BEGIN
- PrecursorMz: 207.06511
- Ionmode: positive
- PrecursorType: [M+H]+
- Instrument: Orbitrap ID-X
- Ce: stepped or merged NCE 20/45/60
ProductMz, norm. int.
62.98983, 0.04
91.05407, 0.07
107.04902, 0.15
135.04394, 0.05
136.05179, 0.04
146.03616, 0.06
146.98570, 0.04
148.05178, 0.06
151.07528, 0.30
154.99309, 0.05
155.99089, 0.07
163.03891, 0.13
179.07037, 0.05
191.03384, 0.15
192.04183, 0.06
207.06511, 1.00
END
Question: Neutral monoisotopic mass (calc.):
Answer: 206.0579
Question: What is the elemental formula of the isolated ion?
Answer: C11H11O4+
Question: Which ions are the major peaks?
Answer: 191.03384 C10H7O4+; 163.03891 C9H7O3+; 146.03616 C9H6O2+
Question: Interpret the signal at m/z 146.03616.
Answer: C9H6O2+
Question: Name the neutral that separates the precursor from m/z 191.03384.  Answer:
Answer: CH4
Question: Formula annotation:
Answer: C11H10O4
Question: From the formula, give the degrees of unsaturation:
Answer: 7
Question: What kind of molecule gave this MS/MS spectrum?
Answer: Phenylpropanoids and polyketides / Coumarins and derivatives
Question: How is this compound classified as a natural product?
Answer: Shikimates and Phenylpropanoids > Coumarins
Question: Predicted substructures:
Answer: methoxy, benzene ring
Question: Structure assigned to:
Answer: Scoparone
Question: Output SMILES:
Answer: COc1cc2ccc(=O)oc2cc1OC
